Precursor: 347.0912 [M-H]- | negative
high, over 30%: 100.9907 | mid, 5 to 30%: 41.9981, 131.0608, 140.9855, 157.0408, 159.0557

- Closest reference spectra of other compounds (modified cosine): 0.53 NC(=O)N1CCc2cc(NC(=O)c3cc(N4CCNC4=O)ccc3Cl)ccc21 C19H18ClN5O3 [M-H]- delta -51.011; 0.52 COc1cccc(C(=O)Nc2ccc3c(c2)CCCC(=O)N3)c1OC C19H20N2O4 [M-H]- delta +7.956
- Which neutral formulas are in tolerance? C13H21Cl2F3N2O (+0.5 ppm), C15H17N4O4P (-0.8 ppm), C16H17ClN4O3 (-1.3 ppm), C10H17F4N4O3P (+3.0 ppm); 53 CHNOPSFCl formulas within 5 ppm
- Which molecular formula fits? C16H17ClN4O3
- Exercise: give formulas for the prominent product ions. 159.0557 C9H7N2O-; 140.9855 C5H2ClN2O-; 131.0608 C8H7N2-; 100.9907 C3H2ClN2-; 41.9981 CNO-
- Structural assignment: c1c(Cl)cnn1CC(=O)Nc1ccc2c(c1)CCN2C(=O)COC
- Instrument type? Orbitrap ID-X
- Collision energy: NCE 60
